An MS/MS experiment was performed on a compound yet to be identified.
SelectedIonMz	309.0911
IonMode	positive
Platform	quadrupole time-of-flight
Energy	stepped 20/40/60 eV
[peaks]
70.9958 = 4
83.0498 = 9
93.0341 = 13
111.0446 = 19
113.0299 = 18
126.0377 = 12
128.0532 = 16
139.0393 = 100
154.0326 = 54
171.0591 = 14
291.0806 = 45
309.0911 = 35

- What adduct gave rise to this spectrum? [M+H]+
- Neutral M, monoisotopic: 308.0831
- What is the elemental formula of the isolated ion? C14H17N2O4S+
- Assigned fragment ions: 291.0806 C14H15N2O3S+, 154.0326 C7H8NOS+, 139.0393 C7H7O3+, 113.0299 C5H7NS+, 111.0446 C6H7O2+
- What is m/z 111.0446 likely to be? C6H7O2+
- Neutral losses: H2O (water) to 291.0806
- What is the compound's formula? C14H16N2O4S
- Index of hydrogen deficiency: 8
- Which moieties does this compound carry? carboxylic acid; amide; furan; thiazole
- Structure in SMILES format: CCc1nc(C)c(C(=O)NCc2cc(C)c(C(=O)O)o2)s1
- Which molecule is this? 5-{[(2-ethyl-4-methyl-1,3-thiazol-5-yl)formamido]methyl}-3-methylfuran-2-carboxylic acid
